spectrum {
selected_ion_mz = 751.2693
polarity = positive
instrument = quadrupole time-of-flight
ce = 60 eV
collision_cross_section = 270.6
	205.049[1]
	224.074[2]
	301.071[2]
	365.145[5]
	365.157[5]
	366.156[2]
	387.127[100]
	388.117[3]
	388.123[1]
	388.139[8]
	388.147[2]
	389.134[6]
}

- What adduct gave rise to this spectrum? [2M+Na]+
- Give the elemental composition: C19H19F3N2O2
- Connectivity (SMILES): O=C(c1ccc(Oc2ccc(C(F)(F)F)cn2)cc1)N1CCCCCC1
- Identity: 1-(4-{[5-(trifluoromethyl)pyridin-2-yl]oxy}benzoyl)azepane
